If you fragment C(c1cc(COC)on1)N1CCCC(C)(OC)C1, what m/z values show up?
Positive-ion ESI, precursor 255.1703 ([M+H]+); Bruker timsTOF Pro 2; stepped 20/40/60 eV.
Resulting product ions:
strong (>30%): 223.145 [C12H19N2O2+] 110.097 [C7H12N+]
medium (5-30%): 82.066 [C5H8N+] 97.089 [C6H11N+] 96.081 [C6H10N+] 255.171 [C13H23N2O3+] 94.066 [C6H8N+]
weak (<5%): 95.072 [C6H9N+] 80.050 [C5H6N+] 163.123 [C10H15N2+] 142.123 [C8H16NO+] 108.081 [C7H10N+]
